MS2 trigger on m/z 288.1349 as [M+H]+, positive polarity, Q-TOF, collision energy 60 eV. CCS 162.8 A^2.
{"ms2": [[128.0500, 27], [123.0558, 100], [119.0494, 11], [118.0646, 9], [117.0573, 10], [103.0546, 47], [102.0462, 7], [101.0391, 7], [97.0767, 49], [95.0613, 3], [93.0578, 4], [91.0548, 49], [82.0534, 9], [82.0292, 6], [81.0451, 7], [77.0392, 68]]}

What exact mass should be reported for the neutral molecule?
287.1270
Formula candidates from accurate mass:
C8H23ClN5O2P (-0.6 ppm), C7H19ClFN7O2 (+1.2 ppm), C15H17N3O3 (+2.2 ppm), C8H22FN5OS2 (+9.2 ppm), C12H21N3O3S (-9.5 ppm); 28 CHNOPSFCl formulas within 10 ppm
Molecular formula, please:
C15H17N3O3
List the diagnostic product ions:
91.0548 = benzyl/tropylium; 77.0392 = phenyl
What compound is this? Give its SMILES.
Cc1cc(C(=O)Nc2cccc(C(C)C(=O)O)c2)n(C)n1
Exam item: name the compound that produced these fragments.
2-[3-(1,3-dimethyl-1H-pyrazole-5-amido)phenyl]propanoic acid
